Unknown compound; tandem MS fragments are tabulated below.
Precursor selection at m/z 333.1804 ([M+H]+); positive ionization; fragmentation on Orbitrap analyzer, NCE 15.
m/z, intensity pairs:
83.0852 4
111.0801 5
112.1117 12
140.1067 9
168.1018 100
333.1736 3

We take [M+H]+, so the intact neutral weighs 333.1804 - 1.0073 = 332.1731 Da.
19 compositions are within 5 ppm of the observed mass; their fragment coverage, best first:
C13H25ClN6O2 +1.1 ppm, 100%
C18H24N2O4 -1.5 ppm, 100%
C12H25N6O3P +1.7 ppm, 100%
Parsimony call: C18H24N2O4 (-1.5 ppm, RDBE 8) beats C13H25ClN6O2, which covers the fragments equally but needs more heteroatom kinds.
Reading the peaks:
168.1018 C9H14NO2+, loss of C9H11NO2
140.1067 C8H14NO+, loss of C10H11NO3
112.1117 C7H14N+, loss of C11H11NO4
111.0801 C7H11O+, loss of C11H14N2O3
83.0852 C6H11+, loss of C12H14N2O4
For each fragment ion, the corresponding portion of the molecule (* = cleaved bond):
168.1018 *C(=O)CNC(=O)C1CCCCC1
140.1067 *CNC(=O)C1CCCCC1
111.0801 *C(=O)C1CCCCC1
83.0852 *C1CCCCC1
Spectrum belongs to Methyl 4-(2-(cyclohexanecarboxamido)acetamido)-3-methylbenzoate (C18H24N2O4); structure given as COC(=O)c1ccc(NC(=O)CNC(=O)C2CCCCC2)c(C)c1.
